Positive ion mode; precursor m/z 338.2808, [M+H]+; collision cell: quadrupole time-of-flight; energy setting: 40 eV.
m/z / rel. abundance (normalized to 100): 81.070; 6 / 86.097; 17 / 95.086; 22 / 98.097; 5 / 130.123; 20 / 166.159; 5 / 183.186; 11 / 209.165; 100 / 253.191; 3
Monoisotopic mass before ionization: 337.2729. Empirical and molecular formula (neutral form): C19H35N3O2. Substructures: alcohol; tertiary amine; urea; piperidine. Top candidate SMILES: O=C(NC1CCC(N2CCCCC2)CC1)NC1CCCCC1CO. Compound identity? 3-[2-(hydroxymethyl)cyclohexyl]-1-[4-(piperidin-1-yl)cyclohexyl]urea.
